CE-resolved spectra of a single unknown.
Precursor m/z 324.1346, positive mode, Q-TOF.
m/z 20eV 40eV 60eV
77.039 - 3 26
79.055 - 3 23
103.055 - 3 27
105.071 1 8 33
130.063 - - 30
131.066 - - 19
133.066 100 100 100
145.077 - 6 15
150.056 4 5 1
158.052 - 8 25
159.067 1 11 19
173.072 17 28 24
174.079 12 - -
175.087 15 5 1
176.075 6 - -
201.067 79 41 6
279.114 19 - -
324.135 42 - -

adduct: [M+H]+
formula: C18H17N3O3
smiles: c1cc2c(cc1Cc1noc(-c3noc4c3CCCC4)n1)CCO2
